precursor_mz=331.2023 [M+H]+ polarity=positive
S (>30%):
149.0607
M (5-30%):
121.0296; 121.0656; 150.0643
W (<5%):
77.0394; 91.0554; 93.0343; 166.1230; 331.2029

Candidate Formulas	C12H26N8OS (0.0 ppm), C19H26N2O3 (+2.1 ppm), C9H27FN8O2S (-3.5 ppm), C14H24F2N6O (-8.9 ppm), C17H25F3N2O (+9.5 ppm); 25 CHNOPSFCl formulas within 10 ppm
Formula	C19H26N2O3
Fragments	149.0607 C9H9O2+; 121.0656 C8H9O+; 121.0296 C7H5O2+
Smiles	CCOc1cccc(C(=O)N2CC3(CCNCC3)C3COCC32)c1
Name	rac-(3aR,6aS)-1-(3-ethoxybenzoyl)-hexahydrospiro[furo[3,4-b]pyrrole-3,4'-piperidine]
Instrument	Bruker timsTOF Pro 2
Collision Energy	40 eV
Ccs	189.6
